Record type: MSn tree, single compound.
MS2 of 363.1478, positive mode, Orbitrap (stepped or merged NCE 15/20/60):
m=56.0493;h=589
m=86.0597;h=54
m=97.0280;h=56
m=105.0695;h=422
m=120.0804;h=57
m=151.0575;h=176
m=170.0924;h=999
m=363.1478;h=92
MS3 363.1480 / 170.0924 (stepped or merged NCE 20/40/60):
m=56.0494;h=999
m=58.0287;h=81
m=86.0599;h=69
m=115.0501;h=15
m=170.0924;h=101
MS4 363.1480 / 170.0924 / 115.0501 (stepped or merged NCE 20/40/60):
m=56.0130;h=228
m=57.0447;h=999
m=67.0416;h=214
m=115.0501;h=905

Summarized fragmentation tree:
C17H23N4O3S+, minus C10H11NOS gives C7H12N3O2+, minus C3H5N gives C4H7N2O2+
So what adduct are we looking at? [M+H]+. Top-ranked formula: C17H22N4O3S. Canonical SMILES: C1(c2nc(C)no2)OCCC1NC(=O)NCc1cccc(CSC)c1.
